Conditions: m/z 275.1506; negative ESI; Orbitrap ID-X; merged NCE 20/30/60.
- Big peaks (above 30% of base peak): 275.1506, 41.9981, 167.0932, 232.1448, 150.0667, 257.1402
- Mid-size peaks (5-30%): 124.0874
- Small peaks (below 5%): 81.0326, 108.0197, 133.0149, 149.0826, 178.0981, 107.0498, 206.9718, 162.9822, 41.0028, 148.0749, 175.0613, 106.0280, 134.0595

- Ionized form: [M-H]-
- Enter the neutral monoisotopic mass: 276.1586
- Which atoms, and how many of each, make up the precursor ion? C14H19N4O2-
- Main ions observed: 257.1402 C14H17N4O-, 232.1448 C13H18N3O-, 167.0932 C7H11N4O-, 150.0667 C7H8N3O-, 41.9981 CNO-
- Can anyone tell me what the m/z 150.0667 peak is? C7H8N3O-
- Loss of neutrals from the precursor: H2O (water) to 257.1402; CHNO (isocyanic acid) to 232.1448
- Diagnostic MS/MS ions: 41.9981 = cyanate
- Top-ranked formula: C14H20N4O2
- In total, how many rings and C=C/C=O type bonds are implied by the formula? 7
- Annotated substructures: amide; pyrazole; alkyne
- Give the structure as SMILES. CC#CCCCC(=O)Nc1c(C(N)=O)n[nH]c1C(C)C
